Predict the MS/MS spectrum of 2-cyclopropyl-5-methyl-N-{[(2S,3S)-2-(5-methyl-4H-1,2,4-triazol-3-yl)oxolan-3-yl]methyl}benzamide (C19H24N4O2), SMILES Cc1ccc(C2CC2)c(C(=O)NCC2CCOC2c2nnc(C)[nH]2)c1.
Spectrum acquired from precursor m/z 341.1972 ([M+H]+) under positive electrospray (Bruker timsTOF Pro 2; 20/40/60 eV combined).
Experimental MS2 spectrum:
>30%: 91.0546 [C7H7+]; 116.0623 [C9H8+]; 131.0860 [C10H11+]; 159.0811 [C11H11O+]; 166.0981 [C8H12N3O+]; 341.1977 [C19H25N4O2+]
5-30%: 115.0547 [C9H7+]; 129.0702 [C10H9+]; 136.0874 [C7H10N3+]; 154.0981 [C7H12N3O+]; 176.1076 [C11H14NO+]; 188.1078 [C12H14NO+]
<5%: 105.0703 [C8H9+]; 112.0508 [C4H6N3O+]; 128.0623 [C10H8+]; 148.0873 [C8H10N3+]
Collision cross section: 185.1
